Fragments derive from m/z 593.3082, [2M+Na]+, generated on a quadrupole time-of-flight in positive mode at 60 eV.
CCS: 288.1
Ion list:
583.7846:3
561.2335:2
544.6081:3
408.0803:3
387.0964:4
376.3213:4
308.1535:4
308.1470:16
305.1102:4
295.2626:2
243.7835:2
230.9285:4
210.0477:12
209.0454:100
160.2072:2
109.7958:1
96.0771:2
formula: C15H19N5O
smiles: CC1CCN(C(=O)Nc2ccc(-n3cccn3)nc2)CC1
